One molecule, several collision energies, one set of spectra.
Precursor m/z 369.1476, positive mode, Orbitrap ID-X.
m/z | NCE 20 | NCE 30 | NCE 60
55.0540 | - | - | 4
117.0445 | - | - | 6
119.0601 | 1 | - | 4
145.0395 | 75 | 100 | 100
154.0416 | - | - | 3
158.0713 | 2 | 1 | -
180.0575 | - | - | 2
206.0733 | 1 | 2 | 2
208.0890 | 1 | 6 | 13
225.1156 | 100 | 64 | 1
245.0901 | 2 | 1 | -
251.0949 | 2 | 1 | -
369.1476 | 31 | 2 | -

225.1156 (C12H18ClN2+) rules the low-energy spectrum, and 145.0395 (C8H5N2O+) rules the high-energy one.
The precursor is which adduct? [M+H]+
Which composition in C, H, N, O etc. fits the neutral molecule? C20H21ClN4O
What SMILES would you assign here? Cc1ccc(Cl)cc1N1CCC(CNC(=O)c2c[nH]c3ncccc23)C1
